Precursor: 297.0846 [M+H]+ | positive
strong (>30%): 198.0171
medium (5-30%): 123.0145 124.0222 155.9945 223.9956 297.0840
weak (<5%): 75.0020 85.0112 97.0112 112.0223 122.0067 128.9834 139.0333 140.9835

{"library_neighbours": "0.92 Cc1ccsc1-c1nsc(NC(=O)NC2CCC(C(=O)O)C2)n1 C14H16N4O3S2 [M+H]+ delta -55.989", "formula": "C12H16N4OS2", "smiles": "CCC(C)NC(=O)Nc1nc(-c2sccc2C)ns1", "instrument": "Bruker timsTOF Pro 2", "collision_energy": "20/40/60 eV combined", "ccs": "170.5"}
